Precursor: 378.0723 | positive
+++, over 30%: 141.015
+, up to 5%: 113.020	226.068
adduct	[M+H]+
formula	C17H13F2N3O3S
precursor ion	C17H14F2N3O3S+
groups	amide; benzene ring; morpholine; thiophene; aryl fluoride
smiles	O=C(c1cccc(F)c1F)N1CCOCC1c1nc(-c2cccs2)no1
instrument	Bruker timsTOF Pro 2
collision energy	40 eV
ccs	180.1
